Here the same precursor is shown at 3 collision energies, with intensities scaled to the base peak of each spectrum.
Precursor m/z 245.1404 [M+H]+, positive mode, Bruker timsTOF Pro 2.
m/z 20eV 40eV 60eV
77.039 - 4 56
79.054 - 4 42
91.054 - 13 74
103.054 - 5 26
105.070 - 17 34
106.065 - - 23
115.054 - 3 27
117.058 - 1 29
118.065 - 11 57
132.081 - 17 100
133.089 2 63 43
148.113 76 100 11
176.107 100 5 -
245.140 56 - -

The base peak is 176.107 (C11H14NO+) when the collision energy is low and 132.081 (C9H10N+) when it is high.
Label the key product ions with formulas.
176.107 C11H14NO+, 148.113 C10H14N+, 133.089 C9H11N+, 132.081 C9H10N+, 118.065 C8H8N+, 117.058 C8H7N+, 106.065 C7H8N+, 105.070 C8H9+
State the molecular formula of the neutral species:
C13H16N4O
Inferred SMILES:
Cc1cc(C)cc(NC(=O)C(C)n2cncn2)c1
What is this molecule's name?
N-(3,5-dimethylphenyl)-2-(1H-1,2,4-triazol-1-yl)propanamide
